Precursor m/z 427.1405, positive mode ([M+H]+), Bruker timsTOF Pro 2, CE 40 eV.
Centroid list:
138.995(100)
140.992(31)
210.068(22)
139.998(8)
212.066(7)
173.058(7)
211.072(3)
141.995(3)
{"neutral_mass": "426.1322", "formula": "C21H22ClF3N2O2", "precursor_ion": "C21H23ClF3N2O2+", "fragments": "210.068 C11H13ClNO+; 173.058 C9H8F3+; 138.995 C7H4ClO+", "smiles": "CC(NC(=O)C(NC(=O)c1ccccc1Cl)C(C)C)c1cccc(C(F)(F)F)c1"}
